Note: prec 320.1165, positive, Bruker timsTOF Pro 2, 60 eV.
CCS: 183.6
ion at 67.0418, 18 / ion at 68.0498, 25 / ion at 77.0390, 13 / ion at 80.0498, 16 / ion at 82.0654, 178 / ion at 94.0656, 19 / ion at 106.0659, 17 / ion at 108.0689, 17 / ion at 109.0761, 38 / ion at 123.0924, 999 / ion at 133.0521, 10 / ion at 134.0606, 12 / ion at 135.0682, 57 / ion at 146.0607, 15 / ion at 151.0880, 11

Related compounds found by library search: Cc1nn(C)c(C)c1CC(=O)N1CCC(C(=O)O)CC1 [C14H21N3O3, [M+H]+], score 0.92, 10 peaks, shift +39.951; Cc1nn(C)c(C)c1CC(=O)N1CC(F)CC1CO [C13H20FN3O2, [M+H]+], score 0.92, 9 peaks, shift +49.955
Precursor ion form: [M+H]+
Mass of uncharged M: 319.1088
Formula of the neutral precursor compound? C16H18ClN3O2
Major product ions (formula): 123.0924 C7H11N2+; 109.0761 C6H9N2+
Compound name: N-(5-chloro-2,3-dihydro-1-benzofuran-7-yl)-2-(1,3,5-trimethyl-1H-pyrazol-4-yl)acetamide
Proposed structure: Cc1nn(C)c(C)c1CC(=O)Nc1cc(Cl)cc2c1OCC2
